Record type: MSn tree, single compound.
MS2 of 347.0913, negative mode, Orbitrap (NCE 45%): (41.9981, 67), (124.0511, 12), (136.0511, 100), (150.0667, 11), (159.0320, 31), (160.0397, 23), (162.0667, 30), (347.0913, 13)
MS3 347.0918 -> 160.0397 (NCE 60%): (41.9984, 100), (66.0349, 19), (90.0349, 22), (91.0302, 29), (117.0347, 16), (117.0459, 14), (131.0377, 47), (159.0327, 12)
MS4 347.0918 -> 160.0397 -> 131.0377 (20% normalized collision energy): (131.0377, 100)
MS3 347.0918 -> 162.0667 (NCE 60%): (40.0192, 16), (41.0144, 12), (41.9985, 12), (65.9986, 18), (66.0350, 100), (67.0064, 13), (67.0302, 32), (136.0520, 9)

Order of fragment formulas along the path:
C16H16ClN4O3- -(C7H10ClN3O)-> C9H6NO2- -(CHO)-> C8H5NO-
C16H16ClN4O3- -(C8H8ClNO2)-> C8H8N3O-
1. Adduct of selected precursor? [M-H]-
2. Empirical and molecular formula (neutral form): C16H17ClN4O3
3. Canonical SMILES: COc1cc(N2CCN(C(=O)c3cc(O)ccc3Cl)CC2)ncn1
